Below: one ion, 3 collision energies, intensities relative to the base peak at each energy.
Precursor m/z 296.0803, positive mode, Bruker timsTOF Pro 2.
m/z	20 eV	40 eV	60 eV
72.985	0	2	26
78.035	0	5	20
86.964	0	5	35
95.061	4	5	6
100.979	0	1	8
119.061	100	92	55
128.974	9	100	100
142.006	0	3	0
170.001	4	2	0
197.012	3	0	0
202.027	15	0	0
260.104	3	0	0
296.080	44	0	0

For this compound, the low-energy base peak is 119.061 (C7H7N2+) and the high-energy base peak is 128.974 (C5H2ClO2+).
Q: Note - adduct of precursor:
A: [M+H]+
Q: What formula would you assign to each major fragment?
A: 202.027 C8H9ClNO3+; 128.974 C5H2ClO2+; 119.061 C7H7N2+; 78.035 C5H4N+; 72.985 C3H2Cl+
Q: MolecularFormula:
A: C13H14ClN3O3
Q: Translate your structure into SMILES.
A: COC1CC(c2ncc[nH]2)N(C(=O)c2ccoc2Cl)C1
